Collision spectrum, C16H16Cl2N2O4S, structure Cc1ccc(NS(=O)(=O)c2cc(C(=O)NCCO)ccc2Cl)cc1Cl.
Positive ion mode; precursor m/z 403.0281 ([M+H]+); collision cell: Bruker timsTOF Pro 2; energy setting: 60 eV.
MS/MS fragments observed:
Big peaks [above 30% of base peak]:
137.987; 109.992
Mid-size peaks [5-30%]:
251.998; 141.034; 180.080; 140.027 [C7H7ClN+]; 214.042; 181.030; 215.047; 217.030; 106.065 [C7H8N+]; 187.045; 75.023 [C6H3+]
